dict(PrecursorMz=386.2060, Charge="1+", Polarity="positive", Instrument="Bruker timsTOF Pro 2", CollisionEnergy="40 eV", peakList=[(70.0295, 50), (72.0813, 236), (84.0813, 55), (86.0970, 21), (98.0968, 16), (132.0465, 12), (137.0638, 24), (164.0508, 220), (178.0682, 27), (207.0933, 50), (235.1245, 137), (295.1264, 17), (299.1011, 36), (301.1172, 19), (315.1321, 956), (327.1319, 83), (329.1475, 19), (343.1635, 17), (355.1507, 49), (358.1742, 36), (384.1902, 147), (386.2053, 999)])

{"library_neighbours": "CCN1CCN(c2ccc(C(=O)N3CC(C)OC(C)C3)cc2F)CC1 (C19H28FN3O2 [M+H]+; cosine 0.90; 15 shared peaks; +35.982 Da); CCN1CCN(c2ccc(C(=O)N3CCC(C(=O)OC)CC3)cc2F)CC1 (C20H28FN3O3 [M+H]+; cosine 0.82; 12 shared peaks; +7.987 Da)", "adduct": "[M+H]+", "formula": "C19H26F3N3O2", "fragments": "327.1319 C16H18F3N2O2+; 315.1321 C15H18F3N2O2+; 235.1245 C13H16FN2O+; 164.0508 C9H7FNO+; 72.0813 C4H10N+", "groups": "amide, tertiary amine, aniline nitrogen, benzene ring, piperazine, morpholine, aryl fluoride", "smiles": "CCN1CCN(c2ccc(C(=O)N3CCOCC3CC(F)F)cc2F)CC1"}
